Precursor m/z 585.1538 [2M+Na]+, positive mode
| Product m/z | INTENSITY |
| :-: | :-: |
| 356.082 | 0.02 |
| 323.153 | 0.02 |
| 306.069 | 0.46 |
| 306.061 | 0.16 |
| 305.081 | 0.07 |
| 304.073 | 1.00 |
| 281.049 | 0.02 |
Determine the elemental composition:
C14H16ClNO3
Instrument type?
Bruker timsTOF Pro 2
CE:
20 eV
CCS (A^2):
216.8
